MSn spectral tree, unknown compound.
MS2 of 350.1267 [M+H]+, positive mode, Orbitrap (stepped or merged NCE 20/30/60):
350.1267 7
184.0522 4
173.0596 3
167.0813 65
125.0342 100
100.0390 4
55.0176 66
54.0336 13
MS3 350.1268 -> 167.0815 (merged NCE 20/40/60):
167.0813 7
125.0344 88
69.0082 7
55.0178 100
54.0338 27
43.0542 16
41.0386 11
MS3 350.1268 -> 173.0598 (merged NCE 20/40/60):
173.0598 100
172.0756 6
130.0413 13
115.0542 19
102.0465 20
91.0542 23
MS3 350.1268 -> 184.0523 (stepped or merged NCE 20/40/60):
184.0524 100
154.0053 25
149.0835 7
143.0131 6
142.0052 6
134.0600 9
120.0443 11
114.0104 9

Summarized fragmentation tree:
C17H21ClN3O3+ -(C9H10ClNO)-> C8H11N2O2+
C17H21ClN3O3+ -(C6H12ClN3O)-> C11H9O2+
C17H21ClN3O3+ -(C8H10N2O2)-> C9H11ClNO+
formula: C17H20ClN3O3
smiles: CC1CN(C(=O)CCc2nc(C(C)C)no2)c2cccc(Cl)c2O1
